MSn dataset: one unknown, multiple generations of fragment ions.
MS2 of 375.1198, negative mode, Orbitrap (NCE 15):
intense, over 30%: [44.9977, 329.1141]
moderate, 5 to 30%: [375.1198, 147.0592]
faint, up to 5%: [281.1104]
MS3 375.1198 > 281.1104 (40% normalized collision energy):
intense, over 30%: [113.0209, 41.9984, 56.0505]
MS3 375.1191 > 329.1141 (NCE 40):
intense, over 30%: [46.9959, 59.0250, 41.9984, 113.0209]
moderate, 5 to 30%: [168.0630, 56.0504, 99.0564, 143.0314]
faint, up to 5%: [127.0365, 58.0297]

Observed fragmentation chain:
C16H21F2N2O4S- -(C2H6O2S)-> C14H15F2N2O2-
C16H21F2N2O4S- -(CH2O2)-> C15H19F2N2O2S-
PRECURSOR_TYPE:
[M+HCOO]-
Elemental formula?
C15H20F2N2O2S
Structure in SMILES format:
CSCC(C)NC(=O)NC1CCOC1c1ccc(F)c(F)c1
